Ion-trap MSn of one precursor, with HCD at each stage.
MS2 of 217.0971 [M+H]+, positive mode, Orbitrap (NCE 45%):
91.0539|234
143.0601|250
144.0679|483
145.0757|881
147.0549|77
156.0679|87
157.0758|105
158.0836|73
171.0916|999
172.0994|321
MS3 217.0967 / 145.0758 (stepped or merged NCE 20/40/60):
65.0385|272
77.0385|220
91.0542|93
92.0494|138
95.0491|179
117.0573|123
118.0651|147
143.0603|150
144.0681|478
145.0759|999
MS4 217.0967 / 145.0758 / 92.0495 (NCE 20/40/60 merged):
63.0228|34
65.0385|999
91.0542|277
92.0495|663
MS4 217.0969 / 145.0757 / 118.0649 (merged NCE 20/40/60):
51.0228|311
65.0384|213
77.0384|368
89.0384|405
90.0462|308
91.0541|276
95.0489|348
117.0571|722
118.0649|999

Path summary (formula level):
C12H13N2O2+, minus C3H4O2 gives C9H9N2+, minus C3H3N gives C6H6N+
C12H13N2O2+, minus C3H4O2 gives C9H9N2+, minus CHN gives C8H8N+
FORMULA	C12H12N2O2
SMILES	c1(CC(C)C(=O)O)cnc2ccccc2n1
